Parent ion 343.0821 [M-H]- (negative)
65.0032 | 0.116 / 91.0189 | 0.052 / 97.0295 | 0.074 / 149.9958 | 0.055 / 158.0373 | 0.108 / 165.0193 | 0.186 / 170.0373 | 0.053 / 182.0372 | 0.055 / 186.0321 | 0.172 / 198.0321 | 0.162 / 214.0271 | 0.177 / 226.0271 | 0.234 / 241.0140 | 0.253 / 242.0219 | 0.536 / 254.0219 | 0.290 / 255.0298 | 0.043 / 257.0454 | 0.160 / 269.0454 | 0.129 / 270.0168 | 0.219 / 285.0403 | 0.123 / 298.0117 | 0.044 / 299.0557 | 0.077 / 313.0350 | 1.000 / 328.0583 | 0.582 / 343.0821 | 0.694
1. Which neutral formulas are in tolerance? C18H16O7 (-0.7 ppm), C15H8N10O (+3.3 ppm), C13H19F3O5S (-3.4 ppm), C12H22Cl2N2O5 (-3.5 ppm); 50 CHNOPSFCl formulas within 5 ppm
2. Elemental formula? C18H16O7
3. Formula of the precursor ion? C18H15O7-
4. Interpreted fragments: 328.0583 C17H12O7-; 313.0350 C16H9O7-; 186.0321 C11H6O3-
5. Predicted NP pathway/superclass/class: Shikimates and Phenylpropanoids / Flavonoids
6. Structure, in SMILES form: COc1cc(O)c2c(=O)c(OC)c(-c3ccc(OC)c(O)c3)oc2c1
7. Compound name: Ayanin
8. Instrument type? Orbitrap ID-X, MSn scans merged into one pseudo-MS2
9. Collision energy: NCE 20/30/40/60 merged
